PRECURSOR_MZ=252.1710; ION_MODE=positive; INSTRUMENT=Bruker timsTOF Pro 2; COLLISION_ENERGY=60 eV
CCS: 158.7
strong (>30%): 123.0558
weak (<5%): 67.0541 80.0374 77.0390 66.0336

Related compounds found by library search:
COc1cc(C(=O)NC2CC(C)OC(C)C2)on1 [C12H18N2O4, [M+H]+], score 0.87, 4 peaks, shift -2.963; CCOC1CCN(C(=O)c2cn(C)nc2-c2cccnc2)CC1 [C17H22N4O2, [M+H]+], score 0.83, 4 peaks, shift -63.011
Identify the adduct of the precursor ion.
[M+H]+
Neutral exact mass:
251.1634
Formulas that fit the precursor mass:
C13H21N3O2 (+1.4 ppm), C10H22FN3O3 (-3.2 ppm), C8H22ClN7 (+4.8 ppm), C11H26NO3P (-5.2 ppm), C12H26ClNO2 (-5.9 ppm)
Molecular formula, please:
C13H21N3O2
Annotate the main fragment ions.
123.0558 C6H7N2O+
IHD?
5
Molecular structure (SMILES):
Cc1cc(C(=O)NCC2CCCCC2O)nn1C
